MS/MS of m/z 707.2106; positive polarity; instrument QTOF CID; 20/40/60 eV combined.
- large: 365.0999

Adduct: [2M+Na]+
Neutral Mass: 342.1104
Formula: C15H14F4N4O
